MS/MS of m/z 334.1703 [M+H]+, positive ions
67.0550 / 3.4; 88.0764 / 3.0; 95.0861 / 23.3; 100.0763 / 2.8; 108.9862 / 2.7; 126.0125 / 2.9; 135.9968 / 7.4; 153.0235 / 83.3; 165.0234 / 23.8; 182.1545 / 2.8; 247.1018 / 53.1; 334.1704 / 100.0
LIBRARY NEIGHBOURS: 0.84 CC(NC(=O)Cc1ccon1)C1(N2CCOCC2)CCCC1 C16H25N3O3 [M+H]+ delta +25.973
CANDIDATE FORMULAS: C16H23N5OS (+2.1 ppm), C15H28ClN3OS (-3.4 ppm), C11H23F4N5S (+6.0 ppm); 33 CHNOPSFCl formulas within 10 ppm
FORMULA: C16H23N5OS
DIAGNOSTIC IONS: 100.0763 = methylene-morpholinium
GROUPS: tertiary amine; morpholine; thiazole; pyrimidine
SMILES: c1nc(NCC2CCCCC2N2CCOCC2)c2ncsc2n1
INSTRUMENT: Bruker timsTOF Pro 2
COLLISION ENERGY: stepped 20/40/60 eV
CCS: 174.7
